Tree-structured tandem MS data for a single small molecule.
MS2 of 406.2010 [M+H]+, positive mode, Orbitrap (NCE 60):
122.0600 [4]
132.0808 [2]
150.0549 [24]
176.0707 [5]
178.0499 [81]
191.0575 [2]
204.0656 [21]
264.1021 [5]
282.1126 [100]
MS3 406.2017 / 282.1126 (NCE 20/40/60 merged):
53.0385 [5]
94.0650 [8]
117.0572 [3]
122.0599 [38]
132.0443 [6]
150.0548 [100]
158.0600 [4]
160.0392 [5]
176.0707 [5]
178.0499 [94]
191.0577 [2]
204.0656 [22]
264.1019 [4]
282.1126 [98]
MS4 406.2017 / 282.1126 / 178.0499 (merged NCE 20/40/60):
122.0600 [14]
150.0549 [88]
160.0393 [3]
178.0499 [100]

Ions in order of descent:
C25H28NO4+, minus C8H12O gives C17H16NO3+, minus C8H8 gives C9H8NO3+
1. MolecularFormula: C25H27NO4
2. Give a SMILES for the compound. CCCCOC(=O)C1=C(C)NC2=C(C(=O)CC(c3ccccc3)C2)C1c1ccco1
